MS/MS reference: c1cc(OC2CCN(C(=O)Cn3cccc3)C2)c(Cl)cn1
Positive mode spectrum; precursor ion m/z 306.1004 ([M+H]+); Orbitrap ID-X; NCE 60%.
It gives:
53.038|3 "C4H5+"
70.065|4 "C4H8N+"
80.049|100 "C5H6N+"
130.005|70 "C5H5ClNO+"
149.107|6 "C9H13N2+"
